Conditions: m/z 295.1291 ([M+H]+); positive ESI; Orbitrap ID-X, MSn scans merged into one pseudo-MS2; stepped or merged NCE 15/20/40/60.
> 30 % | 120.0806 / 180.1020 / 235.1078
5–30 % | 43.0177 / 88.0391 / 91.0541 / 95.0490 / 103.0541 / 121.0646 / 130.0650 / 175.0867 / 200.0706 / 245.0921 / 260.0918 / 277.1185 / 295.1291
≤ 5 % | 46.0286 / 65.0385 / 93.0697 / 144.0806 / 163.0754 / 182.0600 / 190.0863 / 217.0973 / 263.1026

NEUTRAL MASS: 294.1216
CANDIDATE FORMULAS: C13H24FO2PS (-0.1 ppm), C14H18N2O5 (+0.9 ppm), C9H19ClN6O3 (+3.8 ppm); 16 CHNOPSFCl formulas within 5 ppm
FORMULA: C14H18N2O5
NEUTRAL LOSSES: C2H4O2 (acetic acid) to 235.1078
CLASS: Amino acids, peptides, and analogues
GROUPS: carboxylic acid, ester, amide, methoxy, primary amine, benzene ring
SMILES: COC(=O)C(Cc1ccccc1)NC(=O)C(N)CC(=O)O
NAME: aspartame
